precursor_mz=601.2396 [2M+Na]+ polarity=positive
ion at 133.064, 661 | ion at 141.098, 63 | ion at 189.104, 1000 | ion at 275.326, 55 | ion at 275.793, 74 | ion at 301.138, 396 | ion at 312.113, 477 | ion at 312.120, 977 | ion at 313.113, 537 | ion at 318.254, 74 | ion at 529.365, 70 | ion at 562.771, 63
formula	C15H19N3OS
groups	benzene ring
smiles	c1(NCc2ccc3c(c2)CCO3)nnc(CC(C)C)s1
instrument	Bruker timsTOF Pro 2
collision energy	60 eV
ccs	236.2
